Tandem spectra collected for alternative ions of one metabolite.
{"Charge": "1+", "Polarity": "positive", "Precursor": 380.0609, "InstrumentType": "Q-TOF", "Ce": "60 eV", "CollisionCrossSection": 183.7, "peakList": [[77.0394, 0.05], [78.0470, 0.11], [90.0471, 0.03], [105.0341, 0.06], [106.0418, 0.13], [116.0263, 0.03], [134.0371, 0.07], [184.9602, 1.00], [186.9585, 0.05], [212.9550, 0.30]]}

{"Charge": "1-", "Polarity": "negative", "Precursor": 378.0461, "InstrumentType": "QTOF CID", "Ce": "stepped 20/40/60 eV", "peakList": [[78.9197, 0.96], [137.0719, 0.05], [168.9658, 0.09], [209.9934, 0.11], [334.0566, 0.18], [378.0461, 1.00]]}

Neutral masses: 379.0536 from 380.0609 as [M+H]+; 379.0534 from 378.0461 as [M-H]-.
FORMULA: C16H18BrN3O3
FRAGMENTS: from the [M+H]+ precursor, 212.9550 C8H6BrO2+, 184.9602 C7H6BrO+, 106.0418 C5H4N3+, 105.0341 C7H5O+, 78.0470 C6H6+
SMILES: Cc1noc(C2CCCN(Cc3ccc(C(=O)O)cc3Br)C2)n1
